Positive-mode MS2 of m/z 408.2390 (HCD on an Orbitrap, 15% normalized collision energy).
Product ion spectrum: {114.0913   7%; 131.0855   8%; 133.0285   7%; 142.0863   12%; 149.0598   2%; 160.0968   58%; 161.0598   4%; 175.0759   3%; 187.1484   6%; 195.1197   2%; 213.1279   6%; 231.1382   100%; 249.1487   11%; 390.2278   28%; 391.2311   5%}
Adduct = [M+H]+
Precursor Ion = C22H34NO6+
Neutral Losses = H2O (water) to 390.2278
Formula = C22H33NO6
Np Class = Terpenoids / Sesquiterpenoids / Drimane sesquiterpenoids
Groups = ester; lactone; amide; alcohol
Name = Berkedrimane B
Smiles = CC(=O)NC(C(=O)OC1CCC(C)(C)C2CC=C3C(=O)OCC3(O)C12C)C(C)C
